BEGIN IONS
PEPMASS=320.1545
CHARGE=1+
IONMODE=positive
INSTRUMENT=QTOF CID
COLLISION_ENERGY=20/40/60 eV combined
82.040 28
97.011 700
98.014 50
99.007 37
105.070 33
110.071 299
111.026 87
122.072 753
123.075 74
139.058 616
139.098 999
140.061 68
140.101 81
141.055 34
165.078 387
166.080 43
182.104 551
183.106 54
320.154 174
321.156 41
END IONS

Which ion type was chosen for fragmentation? [M+H]+. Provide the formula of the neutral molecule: C15H21N5OS. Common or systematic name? 1-[2-methyl-1-(thiophen-2-yl)propyl]-3-({5H,6H,7H-pyrrolo[2,1-c][1,2,4]triazol-3-yl}methyl)urea. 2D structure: CC(C)C(NC(=O)NCc1nnc2n1CCC2)c1cccs1.
